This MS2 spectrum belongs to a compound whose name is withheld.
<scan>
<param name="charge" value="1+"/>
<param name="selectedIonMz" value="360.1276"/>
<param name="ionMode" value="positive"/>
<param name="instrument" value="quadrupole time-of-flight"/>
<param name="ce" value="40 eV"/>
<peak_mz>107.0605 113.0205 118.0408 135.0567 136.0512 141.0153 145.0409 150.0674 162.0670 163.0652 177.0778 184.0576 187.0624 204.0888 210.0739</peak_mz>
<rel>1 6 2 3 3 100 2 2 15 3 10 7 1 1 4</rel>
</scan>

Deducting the [M+H]+ adduct from the precursor gives 360.1276 - 1.0073 = 359.1203 Da.
84 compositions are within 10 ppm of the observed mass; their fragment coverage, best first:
C14H16F3N5O3 -0.6 ppm, 100%
C17H15F2N5O2 +2.6 ppm, 100%
C10H18N9O4P -4.5 ppm, 100%
Coverage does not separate C17H15F2N5O2 from C14H16F3N5O3; the formula is C17H15F2N5O2 (+2.6 ppm, RDBE 12).
Main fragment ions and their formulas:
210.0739 C11H10F2NO+, loss of C6H6N4O
184.0576 C9H8F2NO+, loss of C8H8N4O
141.0153 C7H3F2O+, loss of C10H13N5O
113.0205 C6H3F2+, loss of C11H13N5O2
Which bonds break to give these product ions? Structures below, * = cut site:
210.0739 *CCN(CC*)C(=O)c1c(F)cccc1F
141.0153 *C(=O)c1c(F)cccc1F
113.0205 *c1c(F)cccc1F
Everything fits Cc1noc2ncnc(N3CCN(C(=O)c4c(F)cccc4F)CC3)c12, a C17H15F2N5O2 molecule.
